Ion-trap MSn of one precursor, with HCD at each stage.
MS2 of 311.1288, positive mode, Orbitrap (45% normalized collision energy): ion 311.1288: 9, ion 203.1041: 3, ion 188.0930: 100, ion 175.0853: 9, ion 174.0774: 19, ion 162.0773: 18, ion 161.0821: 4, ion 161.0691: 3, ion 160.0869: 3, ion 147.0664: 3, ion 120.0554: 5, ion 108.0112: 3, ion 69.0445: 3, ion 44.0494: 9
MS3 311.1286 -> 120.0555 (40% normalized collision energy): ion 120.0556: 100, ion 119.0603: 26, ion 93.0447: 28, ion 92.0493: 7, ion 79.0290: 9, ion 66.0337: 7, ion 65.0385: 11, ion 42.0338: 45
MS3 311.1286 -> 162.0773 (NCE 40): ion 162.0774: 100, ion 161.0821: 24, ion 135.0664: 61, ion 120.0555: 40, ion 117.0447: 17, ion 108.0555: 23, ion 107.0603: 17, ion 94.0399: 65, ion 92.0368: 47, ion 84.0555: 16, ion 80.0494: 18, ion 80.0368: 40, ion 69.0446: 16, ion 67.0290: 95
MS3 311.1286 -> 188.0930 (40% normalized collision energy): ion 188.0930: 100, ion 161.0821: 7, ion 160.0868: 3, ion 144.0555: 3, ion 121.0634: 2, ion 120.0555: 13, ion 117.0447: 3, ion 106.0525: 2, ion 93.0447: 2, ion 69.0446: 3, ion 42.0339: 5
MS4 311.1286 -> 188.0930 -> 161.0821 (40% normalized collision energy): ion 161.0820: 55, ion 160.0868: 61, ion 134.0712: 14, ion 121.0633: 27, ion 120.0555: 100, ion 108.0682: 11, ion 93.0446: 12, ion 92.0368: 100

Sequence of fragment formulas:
C12H19N6O2S+ -(C6H13N3O2S)-> C6H6N3+
C12H19N6O2S+ -(C5H11NO2S)-> C7H8N5+
C12H19N6O2S+ -(C3H9NO2S)-> C9H10N5+ -(CHN)-> C8H9N4+
{"adduct": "[M+H]+", "formula": "C12H18N6O2S", "smiles": "CCCS(=O)(=O)NCCNc1ccc(-n2cccn2)nn1"}
